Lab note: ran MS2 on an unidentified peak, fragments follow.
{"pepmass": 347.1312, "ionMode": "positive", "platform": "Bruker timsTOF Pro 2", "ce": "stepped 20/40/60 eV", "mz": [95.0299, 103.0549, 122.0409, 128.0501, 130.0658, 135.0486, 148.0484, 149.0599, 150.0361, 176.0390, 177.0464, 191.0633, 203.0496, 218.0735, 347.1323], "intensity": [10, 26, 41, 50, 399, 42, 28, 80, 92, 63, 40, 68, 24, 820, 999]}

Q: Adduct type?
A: [M+H]+
Q: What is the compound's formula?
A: C20H15FN4O
Q: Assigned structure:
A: Cn1cnc(-c2ccc(F)cc2)c1NC(=O)c1nccc2ccccc12
Q: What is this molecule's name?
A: N-[4-(4-fluorophenyl)-1-methyl-1H-imidazol-5-yl]isoquinoline-1-carboxamide
